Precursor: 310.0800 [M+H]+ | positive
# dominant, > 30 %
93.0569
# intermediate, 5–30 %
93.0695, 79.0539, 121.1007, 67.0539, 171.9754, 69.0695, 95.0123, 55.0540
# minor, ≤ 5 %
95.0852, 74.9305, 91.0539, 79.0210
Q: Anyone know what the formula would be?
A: C15H20BrNO
Q: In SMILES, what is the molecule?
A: O=C(CCC1CCCCC1)Nc1cccc(Br)c1
Q: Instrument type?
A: Orbitrap ID-X
Q: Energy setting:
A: 60% (normalized)
